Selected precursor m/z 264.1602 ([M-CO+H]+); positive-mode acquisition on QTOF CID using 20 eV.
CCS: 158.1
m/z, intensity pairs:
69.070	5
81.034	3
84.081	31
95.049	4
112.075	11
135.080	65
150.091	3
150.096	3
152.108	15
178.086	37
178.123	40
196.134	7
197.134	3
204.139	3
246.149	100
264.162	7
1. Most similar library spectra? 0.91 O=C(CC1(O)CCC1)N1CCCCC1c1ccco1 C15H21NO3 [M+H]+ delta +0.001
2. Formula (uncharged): C16H21NO4
3. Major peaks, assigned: 246.149 C15H20NO2+; 178.123 C11H16NO+; 135.080 C9H11O+
4. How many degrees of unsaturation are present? 7
5. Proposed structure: OC(=O)Cc1occc1C(=O)N1CCC2(CCCCC2)C1
